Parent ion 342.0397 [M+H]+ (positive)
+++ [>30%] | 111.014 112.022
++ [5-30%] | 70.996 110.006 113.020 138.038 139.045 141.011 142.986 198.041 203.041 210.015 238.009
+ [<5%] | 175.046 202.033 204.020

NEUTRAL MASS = 341.0311
FORMULA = C15H16ClNO2S2
FRAGMENTS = 112.022 C5H6NS+, 111.014 C5H5NS+, 110.006 C5H4NS+
GROUPS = benzene ring; thiazole; aryl chloride
SMILES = O=S(Cc1csc(COc2ccc(Cl)cc2)n1)CC1CC1
INSTRUMENT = Bruker timsTOF Pro 2
COLLISION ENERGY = 40 eV
CCS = 247.8
